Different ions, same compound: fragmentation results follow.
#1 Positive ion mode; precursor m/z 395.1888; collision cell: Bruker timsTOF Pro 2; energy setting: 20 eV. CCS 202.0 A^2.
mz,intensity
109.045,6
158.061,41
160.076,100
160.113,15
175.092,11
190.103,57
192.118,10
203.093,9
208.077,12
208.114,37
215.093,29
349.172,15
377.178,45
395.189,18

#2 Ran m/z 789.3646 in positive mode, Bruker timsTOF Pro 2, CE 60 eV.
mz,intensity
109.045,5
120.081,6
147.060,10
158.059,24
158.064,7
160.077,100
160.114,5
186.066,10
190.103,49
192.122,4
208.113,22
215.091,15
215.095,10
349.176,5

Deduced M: 394.1815 from 395.1888 as [M+H]+, 394.1787 from 789.3646 as [2M+H]+.
What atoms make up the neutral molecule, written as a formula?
C22H23FN4O2
Product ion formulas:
from the [M+H]+ precursor, 377.178 C22H22FN4O+; 208.114 C12H15FNO+; 190.103 C12H13FN+; 160.076 C10H10NO+; 158.061 C10H8NO+
Candidate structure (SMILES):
c1c(C(=O)N2CCC(O)(Cc3ccc(F)cc3)CC2)nnn1-c1ccc(C)cc1
Title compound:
4-[(4-fluorophenyl)methyl]-1-[1-(4-methylphenyl)-1H-1,2,3-triazole-4-carbonyl]piperidin-4-ol
